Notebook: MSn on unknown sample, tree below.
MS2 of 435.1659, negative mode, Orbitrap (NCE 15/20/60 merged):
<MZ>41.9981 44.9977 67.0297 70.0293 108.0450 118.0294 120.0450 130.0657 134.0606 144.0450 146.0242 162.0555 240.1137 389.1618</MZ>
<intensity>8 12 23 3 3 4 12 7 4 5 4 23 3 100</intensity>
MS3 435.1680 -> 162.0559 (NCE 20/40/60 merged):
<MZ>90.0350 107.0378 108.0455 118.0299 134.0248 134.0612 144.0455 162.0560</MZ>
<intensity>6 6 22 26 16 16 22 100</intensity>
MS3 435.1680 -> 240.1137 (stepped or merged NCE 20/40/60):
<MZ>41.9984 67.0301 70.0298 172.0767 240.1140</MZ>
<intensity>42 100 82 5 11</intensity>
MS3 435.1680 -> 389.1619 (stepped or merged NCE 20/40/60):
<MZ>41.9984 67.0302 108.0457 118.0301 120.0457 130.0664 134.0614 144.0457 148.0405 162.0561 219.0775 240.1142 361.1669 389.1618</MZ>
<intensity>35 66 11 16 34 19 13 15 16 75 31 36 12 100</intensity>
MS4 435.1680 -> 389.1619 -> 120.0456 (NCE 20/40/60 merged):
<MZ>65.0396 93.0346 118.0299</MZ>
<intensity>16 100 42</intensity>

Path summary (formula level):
C23H23N4O5- -(C14H15N3O3)-> C9H8NO2-
C23H23N4O5- -(CH2O2)-> C22H21N4O3- -(C15H15N3O2)-> C7H6NO-
Identify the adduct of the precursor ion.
[M+HCOO]-
What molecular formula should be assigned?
C22H22N4O3
Tentative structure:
CC1Oc2ccccc2N(CC(=O)NCc2ccccc2Cn2ccnc2)C1=O
